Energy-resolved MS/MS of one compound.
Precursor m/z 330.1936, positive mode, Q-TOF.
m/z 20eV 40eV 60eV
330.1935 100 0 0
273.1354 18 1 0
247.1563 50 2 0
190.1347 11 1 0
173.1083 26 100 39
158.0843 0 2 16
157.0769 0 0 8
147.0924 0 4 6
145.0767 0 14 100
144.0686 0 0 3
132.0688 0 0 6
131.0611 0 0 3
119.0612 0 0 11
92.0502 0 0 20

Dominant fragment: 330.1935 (C17H24N5O2+) at low energy, 145.0767 (C9H9N2+) at high energy.
Which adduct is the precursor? [M+H]+
Assign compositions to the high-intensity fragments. 273.1354 C14H17N4O2+, 247.1563 C13H19N4O+, 190.1347 C11H16N3+, 173.1083 C11H13N2+, 158.0843 C10H10N2+, 145.0767 C9H9N2+, 119.0612 C7H7N2+
MolecularFormula: C17H23N5O2
Elucidated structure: C1(NC(=O)NCC(=O)NC(C)c2nc3ccccc3n2CC)CC1
